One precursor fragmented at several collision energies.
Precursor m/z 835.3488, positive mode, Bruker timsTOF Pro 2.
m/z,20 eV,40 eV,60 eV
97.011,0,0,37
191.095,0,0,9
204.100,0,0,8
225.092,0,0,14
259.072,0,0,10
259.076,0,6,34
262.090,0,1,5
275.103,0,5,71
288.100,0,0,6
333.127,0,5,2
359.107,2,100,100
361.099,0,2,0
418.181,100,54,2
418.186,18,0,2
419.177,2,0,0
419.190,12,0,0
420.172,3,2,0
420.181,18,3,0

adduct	[2M+H]+
fragments	97.011 C5H5S+
formula	C21H27N3O4S
smiles	C(C(=O)NC(=O)NCCC)N1CCc2cc(OC)c(OC)cc2C1c1cccs1
